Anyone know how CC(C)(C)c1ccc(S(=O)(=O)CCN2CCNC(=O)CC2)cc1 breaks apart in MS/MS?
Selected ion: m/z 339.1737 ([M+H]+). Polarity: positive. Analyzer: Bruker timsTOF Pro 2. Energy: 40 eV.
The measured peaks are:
72.0681 : 11 <C3H8N2+> | 85.0761 : 37 <C4H9N2+> | 98.0601 : 19 <C5H8NO+> | 181.0685 : 15 <C10H13OS+> | 197.0639 : 11 <C10H13O2S+> | 254.1217 : 100 <C13H20NO2S+> | 268.1372 : 90 <C14H22NO2S+> | 297.1632 : 46 <C15H25N2O2S+>
